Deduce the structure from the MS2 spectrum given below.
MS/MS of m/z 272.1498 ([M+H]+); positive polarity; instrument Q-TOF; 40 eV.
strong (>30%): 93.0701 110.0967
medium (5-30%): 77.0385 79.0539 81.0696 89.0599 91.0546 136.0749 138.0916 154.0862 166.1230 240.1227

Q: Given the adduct [M+H]+, what is the neutral mass? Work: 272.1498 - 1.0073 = 271.1425 Da.
10 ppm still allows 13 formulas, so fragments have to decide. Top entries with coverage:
C13H21NO5 +2.0 ppm, 100%
C14H17N5O -2.9 ppm, 100%
C11H18FN5O2 -7.1 ppm, 97%
C12H22N3O2P -9.0 ppm, 97%
C13H22ClN3O -9.6 ppm, 91%
Candidates C13H21NO5 and C14H17N5O explain the spectrum equally; C13H21NO5 is correct (+2.0 ppm, RDBE 4).
Formulas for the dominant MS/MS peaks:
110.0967 C7H12N+, loss of C6H10O5
93.0701 C7H9+, loss of C6H13NO5
91.0546 C7H7+, loss of C6H15NO5
89.0599 C4H9O2+, loss of C9H13NO3
81.0696 C6H9+, loss of C7H13NO5
The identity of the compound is COCC(OC)C(=O)N1CC2CCCC2(C(=O)O)C1, formula C13H21NO5.
The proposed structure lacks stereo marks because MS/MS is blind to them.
